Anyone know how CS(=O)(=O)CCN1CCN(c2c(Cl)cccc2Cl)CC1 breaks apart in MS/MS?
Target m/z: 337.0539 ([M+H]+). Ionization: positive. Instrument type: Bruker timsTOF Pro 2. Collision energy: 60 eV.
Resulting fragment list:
intense (> 30 %): 171.972 188.003 | moderate (5–30 %): 117.058 118.065 164.026 200.004 212.998 228.022
